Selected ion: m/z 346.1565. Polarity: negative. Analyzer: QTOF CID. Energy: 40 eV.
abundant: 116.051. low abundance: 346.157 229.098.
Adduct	[M-H]-
Candidate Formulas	C21H21N3O2 (+1.2 ppm), C18H22FN3O3 (-2.1 ppm), C11H27FN3O6P (+4.7 ppm); 51 CHNOPSFCl formulas within 10 ppm
Formula	C21H21N3O2
Rdbe	13
Name	3-cyano-4-methyl-N-{[(2R,3S)-1-methyl-5-oxo-2-phenylpyrrolidin-3-yl]methyl}benzamide
Smiles	Cc1ccc(C(=O)NCC2CC(=O)N(C)C2c2ccccc2)cc1C#N
